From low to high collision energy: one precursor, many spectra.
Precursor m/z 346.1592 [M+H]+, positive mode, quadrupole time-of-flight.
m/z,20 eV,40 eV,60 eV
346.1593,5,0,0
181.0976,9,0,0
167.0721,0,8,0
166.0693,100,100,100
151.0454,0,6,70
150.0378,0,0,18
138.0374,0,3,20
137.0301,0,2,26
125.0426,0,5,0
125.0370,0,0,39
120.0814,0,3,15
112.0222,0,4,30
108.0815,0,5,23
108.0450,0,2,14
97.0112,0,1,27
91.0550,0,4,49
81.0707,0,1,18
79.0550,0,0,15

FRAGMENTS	166.0693 C9H12NS+; 151.0454 C8H9NS+; 150.0378 C8H8NS+; 138.0374 C7H8NS+; 137.0301 C7H7NS+; 112.0222 C5H6NS+; 108.0450 C6H6NO+
FORMULA	C18H23N3O2S
SMILES	CCN(Cc1nc2c(s1)CC(C)CC2)C(=O)c1cccc(OC)n1
